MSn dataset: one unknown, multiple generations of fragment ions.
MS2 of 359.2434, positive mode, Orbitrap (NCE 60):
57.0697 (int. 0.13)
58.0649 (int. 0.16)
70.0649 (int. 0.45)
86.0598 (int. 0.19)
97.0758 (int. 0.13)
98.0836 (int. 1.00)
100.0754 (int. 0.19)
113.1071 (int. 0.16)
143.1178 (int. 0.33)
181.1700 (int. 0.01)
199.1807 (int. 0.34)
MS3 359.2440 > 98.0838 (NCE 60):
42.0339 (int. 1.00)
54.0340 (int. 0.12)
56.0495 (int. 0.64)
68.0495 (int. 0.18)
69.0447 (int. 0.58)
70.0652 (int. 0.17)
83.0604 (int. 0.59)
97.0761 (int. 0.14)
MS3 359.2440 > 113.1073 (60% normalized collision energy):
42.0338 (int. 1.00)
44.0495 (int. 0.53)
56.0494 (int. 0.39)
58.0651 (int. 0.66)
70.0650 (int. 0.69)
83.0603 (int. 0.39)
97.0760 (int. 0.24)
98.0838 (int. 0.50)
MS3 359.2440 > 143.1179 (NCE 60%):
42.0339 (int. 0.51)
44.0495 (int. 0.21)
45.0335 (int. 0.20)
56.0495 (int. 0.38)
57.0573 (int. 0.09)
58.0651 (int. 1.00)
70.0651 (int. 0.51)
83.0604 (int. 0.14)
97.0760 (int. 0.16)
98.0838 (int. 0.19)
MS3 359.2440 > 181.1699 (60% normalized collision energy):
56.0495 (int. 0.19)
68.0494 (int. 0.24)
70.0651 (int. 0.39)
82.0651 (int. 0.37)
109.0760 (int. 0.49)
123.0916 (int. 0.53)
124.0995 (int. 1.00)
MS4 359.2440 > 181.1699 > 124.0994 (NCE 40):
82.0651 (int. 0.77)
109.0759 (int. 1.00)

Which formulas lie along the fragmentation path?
C20H31N4O2+ -(C15H21N2O2)-> C5H10N2+
C20H31N4O2+ -(C14H18N2O2)-> C6H13N2+
C20H31N4O2+ -(C13H16N2O)-> C7H15N2O+
C20H31N4O2+ -(C9H10N2O2)-> C11H21N2+ -(C4H9)-> C7H12N2+
ADDUCT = [M+H]+
FORMULA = C20H30N4O2
SMILES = Cc1ccc(-c2noc(CN3CCN(CC(O)C(C)(C)C)CC3)n2)cc1
